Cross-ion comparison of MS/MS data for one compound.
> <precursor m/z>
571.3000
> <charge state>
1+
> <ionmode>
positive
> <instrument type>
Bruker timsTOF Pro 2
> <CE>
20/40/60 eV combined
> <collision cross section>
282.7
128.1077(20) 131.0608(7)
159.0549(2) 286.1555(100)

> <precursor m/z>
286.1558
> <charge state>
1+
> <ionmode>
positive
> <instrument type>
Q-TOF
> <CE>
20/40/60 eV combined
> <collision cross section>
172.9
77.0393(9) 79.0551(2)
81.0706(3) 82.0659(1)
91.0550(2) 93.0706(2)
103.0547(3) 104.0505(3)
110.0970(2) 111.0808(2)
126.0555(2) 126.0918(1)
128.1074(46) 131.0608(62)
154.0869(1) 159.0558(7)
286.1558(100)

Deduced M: 285.1464 from 571.3000 as [2M+H]+, 285.1485 from 286.1558 as [M+H]+.
What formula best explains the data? C16H19N3O2
Peak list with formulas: from the [2M+H]+ precursor, 286.1555 C16H20N3O2+; 131.0608 C8H7N2+; 128.1077 C7H14NO+
What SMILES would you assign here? O=C(Cc1ccc2cn[nH]c2c1)N1CCC2(CCOC2)C1
